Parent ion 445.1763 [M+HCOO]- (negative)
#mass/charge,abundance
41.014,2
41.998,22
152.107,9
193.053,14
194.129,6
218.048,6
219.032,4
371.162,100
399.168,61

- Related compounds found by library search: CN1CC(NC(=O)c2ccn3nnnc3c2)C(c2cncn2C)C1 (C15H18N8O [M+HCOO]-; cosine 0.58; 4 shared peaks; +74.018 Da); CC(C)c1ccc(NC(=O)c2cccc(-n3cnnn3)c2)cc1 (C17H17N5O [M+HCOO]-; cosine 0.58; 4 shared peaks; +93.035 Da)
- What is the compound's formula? C20H25ClN6O
- For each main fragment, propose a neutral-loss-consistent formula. 219.032 C11H8ClN2O-, 152.107 C7H12N4-, 41.998 CNO-
- Are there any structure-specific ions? 41.998 = cyanate
- Assign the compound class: Indoles and derivatives / Indoles
- Which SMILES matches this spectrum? O=C(CC1(Cn2cnnn2)CCCCC1)NCCc1c[nH]c2ccc(Cl)cc12
- Instrument: Orbitrap ID-X, MSn scans merged into one pseudo-MS2
- Collision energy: merged NCE 15/20/40/60
